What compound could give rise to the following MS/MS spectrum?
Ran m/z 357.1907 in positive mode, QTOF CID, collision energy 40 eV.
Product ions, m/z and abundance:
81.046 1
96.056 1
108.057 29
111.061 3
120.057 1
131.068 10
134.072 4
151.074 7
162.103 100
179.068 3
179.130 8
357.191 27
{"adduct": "[M+H]+", "neutral_mass": "356.1824", "precursor_ion": "C17H24F3N4O+", "fragments": "151.074 C7H10F3+; 131.068 C7H9F2+", "formula": "C17H23F3N4O", "rdbe": "7", "groups": "amide; aniline nitrogen; pyrrolidine; trifluoromethyl", "smiles": "O=C(NCC1CCCN1c1cccnn1)C1CCCCC1C(F)(F)F", "name": "rac-(1R,2R)-N-{[1-(pyridazin-3-yl)pyrrolidin-2-yl]methyl}-2-(trifluoromethyl)cyclohexane-1-carboxamide"}
